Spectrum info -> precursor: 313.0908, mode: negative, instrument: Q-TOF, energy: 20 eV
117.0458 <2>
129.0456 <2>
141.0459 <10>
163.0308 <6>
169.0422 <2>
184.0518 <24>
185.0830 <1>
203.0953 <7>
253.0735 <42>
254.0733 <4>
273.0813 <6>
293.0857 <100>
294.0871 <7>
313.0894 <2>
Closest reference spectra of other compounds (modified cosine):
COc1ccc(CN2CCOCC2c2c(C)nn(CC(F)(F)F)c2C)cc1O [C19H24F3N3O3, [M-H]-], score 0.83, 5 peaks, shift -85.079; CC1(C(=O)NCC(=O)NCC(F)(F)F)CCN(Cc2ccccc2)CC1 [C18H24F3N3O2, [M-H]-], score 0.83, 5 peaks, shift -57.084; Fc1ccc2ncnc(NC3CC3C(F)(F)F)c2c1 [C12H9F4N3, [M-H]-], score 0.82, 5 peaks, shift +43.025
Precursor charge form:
[M-H]-
Which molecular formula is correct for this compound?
C13H13F3N4O2
Contained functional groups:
amide, benzene ring, pyrazole, trifluoromethyl
What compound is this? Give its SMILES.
O=C(CC(F)(F)F)NCCNC(=O)c1[nH]nc2ccccc12
